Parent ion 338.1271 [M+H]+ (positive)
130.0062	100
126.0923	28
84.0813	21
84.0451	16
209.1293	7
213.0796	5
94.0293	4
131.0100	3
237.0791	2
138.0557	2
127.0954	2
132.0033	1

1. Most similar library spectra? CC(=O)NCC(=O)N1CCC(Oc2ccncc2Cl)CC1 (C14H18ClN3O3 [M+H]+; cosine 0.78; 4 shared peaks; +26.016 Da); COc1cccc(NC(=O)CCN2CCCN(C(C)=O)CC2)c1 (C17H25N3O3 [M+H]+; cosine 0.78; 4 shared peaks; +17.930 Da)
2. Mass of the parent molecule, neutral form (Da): 337.1193
3. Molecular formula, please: C16H20ClN3O3
4. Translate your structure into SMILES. O=C1CCC(CC(=O)N2CCC(Oc3cncc(Cl)c3)CC2)N1
5. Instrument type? Bruker timsTOF Pro 2
6. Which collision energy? 40 eV
7. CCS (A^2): 170.8
